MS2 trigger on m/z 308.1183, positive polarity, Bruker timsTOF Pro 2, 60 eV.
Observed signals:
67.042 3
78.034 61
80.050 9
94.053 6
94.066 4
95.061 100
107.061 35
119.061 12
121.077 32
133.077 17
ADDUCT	[M+H]+
NEUTRAL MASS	307.1103
FORMULA	C13H17N5O2S
GROUPS	aniline nitrogen, sulfonamide, pyridine, piperazine, pyrazole
SMILES	Cn1nccc1S(=O)(=O)N1CCN(c2ccccn2)CC1
